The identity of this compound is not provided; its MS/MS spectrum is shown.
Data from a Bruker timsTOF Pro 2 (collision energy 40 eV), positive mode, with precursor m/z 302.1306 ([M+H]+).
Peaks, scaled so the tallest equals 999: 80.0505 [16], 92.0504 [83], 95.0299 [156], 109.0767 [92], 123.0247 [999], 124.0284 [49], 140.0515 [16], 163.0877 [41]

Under [M+H]+, neutral M equals 302.1306 - 1.0073 = 301.1233 Da.
Of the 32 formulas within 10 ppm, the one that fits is C16H16FN3O2 (+2.2 ppm, RDBE 10).
Main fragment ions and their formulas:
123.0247 C7H4FO+, loss of C9H13N3O
95.0299 C6H4F+, loss of C10H13N3O2
Answer: C16H16FN3O2, c1cncc(CNC(=O)CCNC(=O)c2ccc(F)cc2)c1
